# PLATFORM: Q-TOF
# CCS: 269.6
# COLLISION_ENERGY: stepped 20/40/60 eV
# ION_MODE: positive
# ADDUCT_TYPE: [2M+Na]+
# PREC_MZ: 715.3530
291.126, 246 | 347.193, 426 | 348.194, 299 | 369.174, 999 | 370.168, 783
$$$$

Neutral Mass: 346.1827
Formula: C18H26N4OS
Fragments: 291.126 C14H19N4OS+
Groups: amide; piperidine; pyrazole; thiazole
Smiles: Cc1cnc(C2CCN(C(=O)c3cn(C(C)(C)C)nc3C)CC2)s1
